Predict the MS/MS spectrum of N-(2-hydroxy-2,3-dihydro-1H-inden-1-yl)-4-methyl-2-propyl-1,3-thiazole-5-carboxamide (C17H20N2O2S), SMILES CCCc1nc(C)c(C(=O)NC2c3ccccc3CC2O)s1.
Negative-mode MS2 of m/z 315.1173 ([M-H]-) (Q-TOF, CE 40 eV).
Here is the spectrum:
|| m/z || Relative || Ion ||
|| 70.997 || 696 ||  ||
|| 116.050 || 77 || C8H6N- ||
|| 118.066 || 24 || C8H8N- ||
|| 128.051 || 217 || C9H6N- ||
|| 130.042 || 185 || C9H6O- ||
|| 140.054 || 136 || C7H10NS- ||
|| 144.045 || 73 || C9H6NO- ||
|| 146.061 || 999 || C9H8NO- ||
|| 156.045 || 188 || C10H6NO- ||
|| 172.040 || 49 ||  ||
|| 174.056 || 203 || C10H8NO2- ||
Ion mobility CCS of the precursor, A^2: 181.8
